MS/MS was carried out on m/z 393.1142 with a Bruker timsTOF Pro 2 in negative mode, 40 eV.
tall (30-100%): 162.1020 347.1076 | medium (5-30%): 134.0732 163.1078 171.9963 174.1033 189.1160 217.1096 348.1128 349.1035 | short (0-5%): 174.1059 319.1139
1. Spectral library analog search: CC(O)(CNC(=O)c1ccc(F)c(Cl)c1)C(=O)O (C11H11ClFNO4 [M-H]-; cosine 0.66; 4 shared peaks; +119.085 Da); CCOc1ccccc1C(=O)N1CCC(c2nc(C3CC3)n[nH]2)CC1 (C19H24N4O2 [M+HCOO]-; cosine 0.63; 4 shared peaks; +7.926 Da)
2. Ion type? [M+HCOO]-
3. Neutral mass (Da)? 348.1153
4. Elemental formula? C17H18ClFN4O
5. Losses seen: CH2O2 (formic acid from the adduct) to 347.1076
6. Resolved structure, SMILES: O=C(c1cc(F)cc(Cl)c1)N1CCCC(c2n[nH]c(C3CC3)n2)C1
